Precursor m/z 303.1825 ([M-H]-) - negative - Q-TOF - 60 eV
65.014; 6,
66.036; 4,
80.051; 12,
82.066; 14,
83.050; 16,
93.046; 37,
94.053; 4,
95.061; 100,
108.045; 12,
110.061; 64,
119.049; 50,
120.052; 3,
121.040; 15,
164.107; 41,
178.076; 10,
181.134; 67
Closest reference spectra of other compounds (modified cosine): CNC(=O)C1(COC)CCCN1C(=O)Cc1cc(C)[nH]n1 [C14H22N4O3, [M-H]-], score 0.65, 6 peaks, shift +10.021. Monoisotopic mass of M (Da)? 304.1899. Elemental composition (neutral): C16H24N4O2. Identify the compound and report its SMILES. Cc1cc(CC(=O)NC2(C(=O)NCC3CC3)CCCC2)n[nH]1.
